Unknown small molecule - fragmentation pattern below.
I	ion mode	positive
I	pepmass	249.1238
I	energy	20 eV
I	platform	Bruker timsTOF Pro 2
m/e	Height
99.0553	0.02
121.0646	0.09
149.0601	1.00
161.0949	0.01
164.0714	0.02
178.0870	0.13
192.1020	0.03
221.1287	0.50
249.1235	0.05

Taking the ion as [M+H]+, the neutral mass is 249.1238 - 1.0073 = 248.1165 Da.
The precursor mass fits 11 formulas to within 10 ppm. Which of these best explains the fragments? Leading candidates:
C13H16N2O3 +1.7 ppm, 99%
C10H17FN2O4 -2.9 ppm, 2%
C8H17ClN6O +5.2 ppm, 94%
C7H17N6O2P +5.9 ppm, 95%
C13H16N2O3 accounts for the largest share of fragment intensity and is selected (+1.7 ppm, RDBE 7).
My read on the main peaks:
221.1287 C12H17N2O2+, loss of carbon monoxide (CO)
192.1020 C11H14NO2+, loss of C2H3NO
178.0870 C10H12NO2+, loss of C3H5NO
149.0601 C9H9O2+, loss of C4H8N2O
121.0646 C8H9O+, loss of C5H8N2O2
Bond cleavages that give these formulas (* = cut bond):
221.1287 *CN(CCN*)Cc1ccc(C(=O)OC)cc1
149.0601 *Cc1ccc(C(=O)OC)cc1
121.0646 *Cc1ccc(C(*)=O)cc1
Annotation: COC(=O)c1ccc(CN2CCNC(=O)C2)cc1, C13H16N2O3
